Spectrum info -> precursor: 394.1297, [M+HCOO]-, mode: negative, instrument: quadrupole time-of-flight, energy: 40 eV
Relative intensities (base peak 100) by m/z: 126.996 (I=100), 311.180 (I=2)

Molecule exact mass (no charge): 349.1306
Report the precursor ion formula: C17H21ClN5O4-
Fragment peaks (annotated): 126.996 C6H4ClO-
What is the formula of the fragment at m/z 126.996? C6H4ClO-
m/z 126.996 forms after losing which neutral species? C11H17N5O3
Provide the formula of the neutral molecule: C16H20ClN5O2
From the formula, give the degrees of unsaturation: 9
Groups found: urea; benzene ring; aryl chloride
Suggested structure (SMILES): Clc1cccc(OC(C)CNC(=O)NCc2nnc3n2CCC3)c1
